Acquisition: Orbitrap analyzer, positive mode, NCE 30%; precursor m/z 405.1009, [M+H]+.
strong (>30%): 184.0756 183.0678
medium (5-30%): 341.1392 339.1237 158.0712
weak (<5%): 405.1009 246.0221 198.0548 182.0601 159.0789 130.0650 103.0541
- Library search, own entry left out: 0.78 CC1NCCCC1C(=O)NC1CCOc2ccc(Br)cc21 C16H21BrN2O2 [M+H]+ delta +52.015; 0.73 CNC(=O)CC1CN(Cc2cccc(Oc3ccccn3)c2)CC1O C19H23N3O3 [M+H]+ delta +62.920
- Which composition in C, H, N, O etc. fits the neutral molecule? C21H16N4O3S
- Determine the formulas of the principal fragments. 184.0756 C12H10NO+, 183.0678 C12H9NO+, 158.0712 C9H8N3+
- Identify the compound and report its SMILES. CN1C(=O)c2cccc3c(S(=O)(=O)Nc4cc(-c5ccccc5)[nH]n4)ccc1c23
